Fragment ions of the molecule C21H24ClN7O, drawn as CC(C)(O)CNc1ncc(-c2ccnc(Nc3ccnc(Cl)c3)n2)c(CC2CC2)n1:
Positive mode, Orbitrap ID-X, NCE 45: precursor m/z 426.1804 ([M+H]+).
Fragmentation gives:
over 30% at m/z 55.054 [C4H7+] 408.172 [C21H23ClN7+].
5 to 30% at m/z 129.021 [C5H6ClN2+] 159.092 184.087 [C11H10N3+] 201.114 255.161 312.102 324.077 [C15H11ClN7+] 352.109 [C17H15ClN7+] 354.124 [C17H17ClN7+] 366.124 [C18H17ClN7+].
